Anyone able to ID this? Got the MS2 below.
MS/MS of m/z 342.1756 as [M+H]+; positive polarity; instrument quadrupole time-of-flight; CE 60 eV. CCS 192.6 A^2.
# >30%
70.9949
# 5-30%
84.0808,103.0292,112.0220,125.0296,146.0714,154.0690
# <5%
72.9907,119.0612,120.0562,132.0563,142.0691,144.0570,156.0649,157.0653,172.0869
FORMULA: C18H23N5S
SMILES: CCCCc1nc(CN2CCN(c3cc(C#N)ccn3)CC2)cs1
